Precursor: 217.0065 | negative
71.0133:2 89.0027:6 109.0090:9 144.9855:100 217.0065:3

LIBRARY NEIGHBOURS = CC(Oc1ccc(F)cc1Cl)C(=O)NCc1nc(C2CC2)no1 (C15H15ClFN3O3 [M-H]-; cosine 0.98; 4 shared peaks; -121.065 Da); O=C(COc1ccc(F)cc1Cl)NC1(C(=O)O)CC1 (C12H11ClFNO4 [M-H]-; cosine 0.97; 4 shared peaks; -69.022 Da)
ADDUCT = [M-H]-
FORMULA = C9H8ClFO3
FRAGMENTS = 109.0090 C6H2FO-; 89.0027 C6HO-
RDBE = 5
GROUPS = carboxylic acid, benzene ring, aryl fluoride, aryl chloride
SMILES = CC(Oc1ccc(F)cc1Cl)C(=O)O
NAME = 2-(2-chloro-4-fluorophenoxy)propanoic acid
INSTRUMENT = Orbitrap ID-X
COLLISION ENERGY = NCE 15/20/60 merged
